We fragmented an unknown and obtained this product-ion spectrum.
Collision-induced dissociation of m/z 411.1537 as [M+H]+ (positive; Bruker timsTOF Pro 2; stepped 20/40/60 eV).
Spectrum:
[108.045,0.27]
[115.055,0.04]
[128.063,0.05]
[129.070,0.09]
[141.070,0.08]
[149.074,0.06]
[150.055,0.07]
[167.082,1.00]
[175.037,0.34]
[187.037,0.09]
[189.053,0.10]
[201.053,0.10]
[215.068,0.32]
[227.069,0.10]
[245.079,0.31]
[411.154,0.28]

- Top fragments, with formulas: 245.079 C12H12F3O2+, 227.069 C12H10F3O+, 215.068 C11H10F3O+, 201.053 C10H8F3O+, 175.037 C8H6F3O+
- Assigned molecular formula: C20H21F3N2O4
- Calculate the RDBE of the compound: 10
- Key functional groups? amide, benzene ring, pyridine, trifluoromethyl
- Which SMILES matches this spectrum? O=C(CCc1ccc(=O)[nH]c1)NC1(c2cccc(OC(F)(F)F)c2)CCOCC1
